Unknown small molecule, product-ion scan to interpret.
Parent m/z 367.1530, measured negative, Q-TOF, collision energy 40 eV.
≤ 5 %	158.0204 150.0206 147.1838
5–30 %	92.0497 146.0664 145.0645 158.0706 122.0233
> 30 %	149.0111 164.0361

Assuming [M-H]-, what neutral mass results? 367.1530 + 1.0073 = 368.1603 Da.
Searched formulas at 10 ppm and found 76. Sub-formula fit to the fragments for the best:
C15H21FN6O4 -1.5 ppm, 99%
C18H20N6O3 +1.6 ppm, 99%
C13H21ClN10O +3.9 ppm, 99%
C12H21N10O2P +4.4 ppm, 99%
Tie-break: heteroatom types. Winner C18H20N6O3 (+1.6 ppm, RDBE 12); runner-up C15H21FN6O4 needs more element kinds.
Formulas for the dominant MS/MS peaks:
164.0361 C8H6NO3-, loss of C10H13N5
92.0497 C6H6N-, loss of C12H13N5O3
Here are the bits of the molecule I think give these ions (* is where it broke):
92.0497 *Nc1cccc(*)c1
Annotation: COc1ccc(NC(=O)CNc2cccc(-n3nnnc3C)c2)cc1OC, C18H20N6O3
